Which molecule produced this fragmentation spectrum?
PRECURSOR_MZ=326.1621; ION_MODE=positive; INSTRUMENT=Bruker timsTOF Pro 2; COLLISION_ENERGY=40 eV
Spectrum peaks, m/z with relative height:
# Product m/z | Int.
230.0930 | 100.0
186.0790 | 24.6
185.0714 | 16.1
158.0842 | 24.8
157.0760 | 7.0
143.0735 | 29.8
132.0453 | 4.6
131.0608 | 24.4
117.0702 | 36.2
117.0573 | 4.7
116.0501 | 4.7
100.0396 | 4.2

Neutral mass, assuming [M+H]+: 326.1621 - 1.0073 = 325.1548 Da.
Within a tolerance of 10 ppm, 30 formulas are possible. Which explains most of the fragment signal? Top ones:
C14H20FN5O3 -0.6 ppm, 59%
C9H21ClFN9O +2.0 ppm, 67%
C17H19N5O2 +2.9 ppm, 100%
C12H20ClN9 +5.5 ppm, 90%
Most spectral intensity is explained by C17H19N5O2; it sits at +2.9 ppm with RDBE 11.
Peak-by-peak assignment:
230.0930 C12H12N3O2+, loss of C5H8N2
185.0714 C11H9N2O+, loss of C6H11N3O
158.0842 C10H10N2+, loss of C7H10N3O2
157.0760 C10H9N2+, loss of C7H11N3O2
131.0608 C8H7N2+, loss of C9H13N3O2
Identification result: 3-(3-{3-[(3,5-dimethyl-1H-pyrazol-1-yl)methyl]phenyl}-1,2,4-oxadiazol-5-yl)propanamide (C17H19N5O2) with SMILES c1(C)cc(C)nn1Cc1cccc(-c2noc(CCC(N)=O)n2)c1.
